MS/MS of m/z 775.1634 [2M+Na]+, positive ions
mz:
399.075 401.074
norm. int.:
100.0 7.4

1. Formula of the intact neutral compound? C19H15F3N2OS
2. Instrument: Bruker timsTOF Pro 2
3. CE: 20 eV
4. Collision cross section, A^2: 251.8
